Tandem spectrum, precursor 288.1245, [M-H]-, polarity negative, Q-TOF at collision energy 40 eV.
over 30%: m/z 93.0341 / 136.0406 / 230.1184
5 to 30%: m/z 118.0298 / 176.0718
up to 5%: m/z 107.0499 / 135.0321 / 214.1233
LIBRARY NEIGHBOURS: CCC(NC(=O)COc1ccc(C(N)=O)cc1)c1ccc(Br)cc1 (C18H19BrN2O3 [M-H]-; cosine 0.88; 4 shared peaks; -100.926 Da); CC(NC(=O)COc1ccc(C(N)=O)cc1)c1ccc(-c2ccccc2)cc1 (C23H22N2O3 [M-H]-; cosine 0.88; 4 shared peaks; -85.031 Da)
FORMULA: C16H19NO4
FRAGMENTS: 230.1184 C14H16NO2-, 136.0406 C7H6NO2-, 93.0341 C6H5O-
SMILES: CC1(NC(=O)c2ccc(OCC(=O)O)cc2)CC=CCC1
